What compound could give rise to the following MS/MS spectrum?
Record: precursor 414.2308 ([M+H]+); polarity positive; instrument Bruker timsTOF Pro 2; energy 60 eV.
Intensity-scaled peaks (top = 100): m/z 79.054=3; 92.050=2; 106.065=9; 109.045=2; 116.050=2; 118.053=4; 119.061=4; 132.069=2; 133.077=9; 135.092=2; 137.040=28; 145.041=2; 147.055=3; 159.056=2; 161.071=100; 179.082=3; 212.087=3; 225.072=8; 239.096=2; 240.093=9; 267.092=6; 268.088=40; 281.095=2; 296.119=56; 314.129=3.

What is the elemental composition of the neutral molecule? C22H28FN5O2
Compound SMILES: Cc1ccc(C(=O)NCC2CCn3ncc(C(=O)N4CCN(C)CC4)c3C2)c(F)c1
